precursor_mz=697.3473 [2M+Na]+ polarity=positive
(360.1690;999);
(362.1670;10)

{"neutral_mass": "337.1790", "formula": "C20H23N3O2", "fragments": "360.1690 C20H23N3NaO2+", "instrument": "Bruker timsTOF Pro 2", "collision_energy": "40 eV", "ccs": "261.5"}
